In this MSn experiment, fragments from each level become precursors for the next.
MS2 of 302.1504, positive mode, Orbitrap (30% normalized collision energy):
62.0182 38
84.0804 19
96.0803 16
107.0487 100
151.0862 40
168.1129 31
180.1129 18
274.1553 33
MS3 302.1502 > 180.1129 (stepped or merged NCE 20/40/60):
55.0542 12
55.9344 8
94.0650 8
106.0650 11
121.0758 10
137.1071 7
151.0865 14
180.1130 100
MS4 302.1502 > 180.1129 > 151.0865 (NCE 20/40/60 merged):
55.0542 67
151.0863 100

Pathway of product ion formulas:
C16H20N3O3+ -(C7H6O2)-> C9H14N3O+ -(CH3N)-> C8H11N2O+
1. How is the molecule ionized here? [M+H]+
2. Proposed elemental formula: C16H19N3O3
3. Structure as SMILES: O=C(COc1ccccc1)N1CCC(c2cc(N)on2)CC1
4. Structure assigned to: 1-[4-(5-AMINO-1,2-OXAZOL-3-YL)PIPERIDIN-1-YL]-2-PHENOXYETHAN-1-ONE
